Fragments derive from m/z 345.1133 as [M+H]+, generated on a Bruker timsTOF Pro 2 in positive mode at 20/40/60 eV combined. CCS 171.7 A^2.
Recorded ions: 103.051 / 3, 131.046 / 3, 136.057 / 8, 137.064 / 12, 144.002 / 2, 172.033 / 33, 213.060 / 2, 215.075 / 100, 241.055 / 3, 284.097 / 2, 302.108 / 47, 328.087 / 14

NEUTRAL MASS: 344.1051
PRECURSOR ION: C14H19ClFN4O3+
FRAGMENTS: 302.108 C13H18ClFN3O2+, 215.075 C10H13ClFN2+, 172.033 C8H8ClFN+
NEUTRAL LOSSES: CHNO (isocyanic acid) to 302.108
FORMULA: C14H18ClFN4O3
RDBE: 7
GROUPS: amide; alcohol; aniline nitrogen; urea; benzene ring; piperazine; aryl fluoride
SMILES: NC(=O)NC(CO)C(=O)N1CCN(c2ccc(F)cc2Cl)CC1
NAME: {1-[4-(2-chloro-4-fluorophenyl)piperazin-1-yl]-3-hydroxy-1-oxopropan-2-yl}urea
